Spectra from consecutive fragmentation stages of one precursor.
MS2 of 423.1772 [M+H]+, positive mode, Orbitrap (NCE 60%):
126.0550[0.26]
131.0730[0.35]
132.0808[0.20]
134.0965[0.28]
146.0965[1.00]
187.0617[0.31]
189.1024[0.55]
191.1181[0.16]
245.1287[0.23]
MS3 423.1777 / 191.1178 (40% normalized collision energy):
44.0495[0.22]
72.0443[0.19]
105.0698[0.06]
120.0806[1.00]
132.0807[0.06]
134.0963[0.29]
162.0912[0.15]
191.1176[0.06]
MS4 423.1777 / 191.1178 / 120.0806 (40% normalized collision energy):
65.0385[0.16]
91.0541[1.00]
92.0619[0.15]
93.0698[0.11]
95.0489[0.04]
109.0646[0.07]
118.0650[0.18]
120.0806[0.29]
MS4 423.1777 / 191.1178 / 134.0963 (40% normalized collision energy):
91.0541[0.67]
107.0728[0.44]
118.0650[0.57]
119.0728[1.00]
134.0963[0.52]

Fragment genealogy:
C21H23N6O4+, minus C10H8N4O3 gives C11H15N2O+, minus C3H5NO gives C8H10N+
C21H23N6O4+, minus C10H8N4O3 gives C11H15N2O+, minus C2H3NO gives C9H12N+
formula	C21H22N6O4
smiles	Cc1ccc(N2CCN(C(=O)CCC(=O)Nc3ccc4[nH]c(=O)[nH]c4n3)CC2=O)cc1
